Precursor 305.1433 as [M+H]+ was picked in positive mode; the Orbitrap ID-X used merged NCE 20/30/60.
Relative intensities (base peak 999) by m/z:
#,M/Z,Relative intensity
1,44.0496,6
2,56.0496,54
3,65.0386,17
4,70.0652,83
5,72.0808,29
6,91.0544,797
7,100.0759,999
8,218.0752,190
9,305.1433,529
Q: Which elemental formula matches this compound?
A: C15H20N4OS
Q: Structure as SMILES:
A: c1(SCc2ccccc2)nnc(CN2CCOCC2)n1C
